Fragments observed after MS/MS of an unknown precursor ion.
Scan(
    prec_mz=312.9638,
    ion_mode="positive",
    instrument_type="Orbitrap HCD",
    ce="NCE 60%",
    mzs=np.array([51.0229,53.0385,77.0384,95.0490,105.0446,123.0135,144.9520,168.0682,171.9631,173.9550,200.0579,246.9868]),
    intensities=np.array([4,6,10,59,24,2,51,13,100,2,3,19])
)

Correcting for [M+H]+, the parent compound comes out at 312.9638 - 1.0073 = 311.9565 Da.
Elemental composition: C11H9BrN2O2S, -0.9 ppm, RDBE 8.
Major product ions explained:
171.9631 C5H5BrN2+, loss of C6H5O2S
77.0384 C6H5+, loss of C5H5BrN2O2S; phenyl
On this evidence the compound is N-(5-bromopyridin-2-yl)benzenesulfonamide (C11H9BrN2O2S), SMILES O=S(=O)(Nc1ccc(Br)cn1)c1ccccc1.
